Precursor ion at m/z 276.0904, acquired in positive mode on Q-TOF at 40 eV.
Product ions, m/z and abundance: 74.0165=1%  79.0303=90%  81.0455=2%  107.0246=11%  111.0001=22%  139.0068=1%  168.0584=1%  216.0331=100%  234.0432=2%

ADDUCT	[M+H]+
FORMULA	C14H14ClN3O
GROUPS	amide, benzene ring, aryl chloride
NAME	N-(4-chlorophenyl)-N-(propan-2-yl)pyrazine-2-carboxamide
SMILES	CC(C)N(C(=O)c1cnccn1)c1ccc(Cl)cc1
